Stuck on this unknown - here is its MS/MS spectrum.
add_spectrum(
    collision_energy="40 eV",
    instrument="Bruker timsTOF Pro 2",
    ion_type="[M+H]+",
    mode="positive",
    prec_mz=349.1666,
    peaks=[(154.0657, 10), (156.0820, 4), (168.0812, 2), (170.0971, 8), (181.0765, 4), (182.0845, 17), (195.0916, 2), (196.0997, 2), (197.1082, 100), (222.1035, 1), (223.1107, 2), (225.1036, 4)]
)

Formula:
C20H20N4O2
Output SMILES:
[nH]1c(CNC(=O)c2cncc(-c3ccc(N(C)C)cc3)c2)cccc1=O
